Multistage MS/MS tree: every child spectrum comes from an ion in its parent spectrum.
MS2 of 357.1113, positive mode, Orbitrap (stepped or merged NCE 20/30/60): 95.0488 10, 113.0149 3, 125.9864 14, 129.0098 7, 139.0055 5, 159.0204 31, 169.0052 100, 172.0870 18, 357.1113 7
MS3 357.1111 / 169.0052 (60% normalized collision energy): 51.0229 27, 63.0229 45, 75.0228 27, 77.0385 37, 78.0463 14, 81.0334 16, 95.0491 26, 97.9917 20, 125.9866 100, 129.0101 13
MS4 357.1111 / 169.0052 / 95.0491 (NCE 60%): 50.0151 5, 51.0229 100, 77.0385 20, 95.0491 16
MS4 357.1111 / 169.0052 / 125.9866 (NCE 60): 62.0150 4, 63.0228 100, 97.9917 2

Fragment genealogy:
C18H18ClN4O2+, minus C10H12N4 gives C8H6ClO2+, minus C2H3O gives C6H3ClO+
{"adduct": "[M+H]+", "formula": "C18H17ClN4O2", "smiles": "COc1cc(Cl)cc(C(=O)NCCc2cnn(-c3ccccc3)n2)c1"}
